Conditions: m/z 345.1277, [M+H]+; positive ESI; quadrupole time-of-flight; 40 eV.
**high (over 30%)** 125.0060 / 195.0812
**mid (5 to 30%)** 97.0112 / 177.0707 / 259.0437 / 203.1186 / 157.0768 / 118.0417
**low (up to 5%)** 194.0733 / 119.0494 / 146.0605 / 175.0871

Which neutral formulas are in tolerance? C13H23F3N2OS2 (+0.1 ppm), C18H20N2O3S (+2.8 ppm), C12H23Cl2FN4O2 (+6.4 ppm); 82 CHNOPSFCl formulas within 10 ppm. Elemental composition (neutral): C18H20N2O3S. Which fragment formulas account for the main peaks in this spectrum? 259.0437 C14H11O3S+, 203.1186 C12H15N2O+, 157.0768 C10H9N2+, 125.0060 C6H5OS+, 119.0494 C8H7O+, 118.0417 C8H6O+, 97.0112 C5H5S+. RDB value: 10. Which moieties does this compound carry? amide, sulfone, primary amine, benzene ring, pyrrolidine. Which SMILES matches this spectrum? NC1CCN(C(=O)c2ccccc2CS(=O)(=O)c2ccccc2)C1. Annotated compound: 1-{2-[(benzenesulfonyl)methyl]benzoyl}pyrrolidin-3-amine.
